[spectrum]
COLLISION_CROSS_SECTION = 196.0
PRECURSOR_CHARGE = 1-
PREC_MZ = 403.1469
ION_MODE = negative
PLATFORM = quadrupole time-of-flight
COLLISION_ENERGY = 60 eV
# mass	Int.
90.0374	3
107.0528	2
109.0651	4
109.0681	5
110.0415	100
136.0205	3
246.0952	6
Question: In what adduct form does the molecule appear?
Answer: [M+HCOO]-
Question: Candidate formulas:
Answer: C20H20F2N2O2 (-1.6 ppm), C21H24FO2P (-3.1 ppm), C15H32ClO3PS (-3.2 ppm), C16H32Cl2O2S (-3.7 ppm); 74 CHNOPSFCl formulas within 10 ppm
Question: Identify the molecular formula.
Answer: C20H20F2N2O2
Question: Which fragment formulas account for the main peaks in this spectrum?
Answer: 110.0415 C6H5FN-; 109.0651 C7H9O-
Question: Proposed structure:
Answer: O=C(Nc1ccc(F)cc1)C1CCC(C(=O)Nc2ccc(F)cc2)CC1
